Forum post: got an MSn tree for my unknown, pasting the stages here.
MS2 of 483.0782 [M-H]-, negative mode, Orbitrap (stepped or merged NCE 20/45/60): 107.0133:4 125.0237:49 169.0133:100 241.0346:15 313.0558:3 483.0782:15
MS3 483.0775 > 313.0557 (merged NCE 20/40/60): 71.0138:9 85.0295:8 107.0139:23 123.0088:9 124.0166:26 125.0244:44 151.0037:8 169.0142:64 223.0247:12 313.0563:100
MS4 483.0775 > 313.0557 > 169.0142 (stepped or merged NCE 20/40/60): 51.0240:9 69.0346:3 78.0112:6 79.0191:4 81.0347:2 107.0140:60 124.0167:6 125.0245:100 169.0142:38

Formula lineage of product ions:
C20H19O14- -(C7H6O5)-> C13H13O9- -(C6H8O4)-> C7H5O5-
1. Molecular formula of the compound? C20H20O14
2. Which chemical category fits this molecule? Benzene and substituted derivatives
3. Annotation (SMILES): c1(C(=O)OCC2OC(O)C(O)(COC(=O)c3cc(O)c(O)c(O)c3)C2O)cc(O)c(O)c(O)c1
4. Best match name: Hamamelitannin
5. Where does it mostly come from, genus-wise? Hamamelis
